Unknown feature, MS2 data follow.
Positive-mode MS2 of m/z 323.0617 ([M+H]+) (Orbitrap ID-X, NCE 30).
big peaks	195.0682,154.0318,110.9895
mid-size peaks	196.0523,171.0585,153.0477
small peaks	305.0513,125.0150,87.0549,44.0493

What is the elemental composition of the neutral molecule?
C15H15ClN2O2S
Common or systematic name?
N-(2-{[(4-chlorophenyl)acetyl]amino}ethyl)thiophene-2-carboxamide
Proposed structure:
O=C(Cc1ccc(Cl)cc1)NCCNC(=O)c1cccs1
